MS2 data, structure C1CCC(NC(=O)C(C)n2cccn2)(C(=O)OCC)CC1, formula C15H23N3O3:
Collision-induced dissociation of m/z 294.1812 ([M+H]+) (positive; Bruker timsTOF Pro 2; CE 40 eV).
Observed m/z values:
Big peaks (30-100%): 95.0610
Mid-size peaks (5-30%): 81.0708; 98.0974; 124.1131; 220.1454
